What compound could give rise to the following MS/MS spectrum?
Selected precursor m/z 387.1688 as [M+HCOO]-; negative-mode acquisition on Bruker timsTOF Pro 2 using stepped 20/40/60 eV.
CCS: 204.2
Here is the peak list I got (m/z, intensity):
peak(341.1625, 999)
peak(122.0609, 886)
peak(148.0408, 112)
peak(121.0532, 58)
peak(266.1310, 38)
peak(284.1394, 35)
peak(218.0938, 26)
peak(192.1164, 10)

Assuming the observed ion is [M+HCOO]-, M is 387.1688 - 44.9982 = 342.1706 Da.
47 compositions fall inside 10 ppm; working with C18H22N4O3 (+4.1 ppm; RDBE 10).
Subformula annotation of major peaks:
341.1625 C18H21N4O3-, loss of formic acid from the adduct (CH2O2)
284.1394 C16H18N3O2-, loss of C3H5NO3
266.1310 C16H16N3O-, loss of C3H7NO4
148.0408 C8H6NO2-, loss of C11H17N3O3
122.0609 C7H8NO-, loss of C12H15N3O4
This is N-(2-hydroxy-5-methylphenyl)-1-methyl-2-(1-methyl-1H-pyrazol-4-yl)-6-oxopiperidine-3-carboxamide (C18H22N4O3): Cc1ccc(O)c(NC(=O)C2CCC(=O)N(C)C2c2cnn(C)c2)c1
